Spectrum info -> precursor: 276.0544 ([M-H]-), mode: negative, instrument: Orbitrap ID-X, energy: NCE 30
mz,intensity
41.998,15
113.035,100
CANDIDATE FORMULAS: C13H12ClN3O2 (-0.5 ppm), C6H11F4N5OS (-1.3 ppm), C9H13FN3O4P (-3.9 ppm), C8H12ClF4N3O (+4.2 ppm); 18 CHNOPSFCl formulas within 5 ppm
FORMULA: C13H12ClN3O2
FRAGMENTS: 113.035 C4H5N2O2-, 41.998 CNO-
CLASS: Organoheterocyclic compounds > Azolidines > Imidazolidines
SMILES: CN1C(=O)NC(Cc2c[nH]c3c(Cl)cccc23)C1=O
NAME: Necrostatin 2
